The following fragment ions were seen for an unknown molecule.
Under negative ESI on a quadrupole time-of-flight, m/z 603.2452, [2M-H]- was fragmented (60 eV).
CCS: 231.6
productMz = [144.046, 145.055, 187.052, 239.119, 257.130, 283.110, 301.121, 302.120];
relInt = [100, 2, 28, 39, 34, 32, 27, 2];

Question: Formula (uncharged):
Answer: C16H18N2O4
Question: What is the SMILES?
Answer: CC(C)(CCC(=O)O)NC(=O)c1cc2ccccc2c(=O)[nH]1
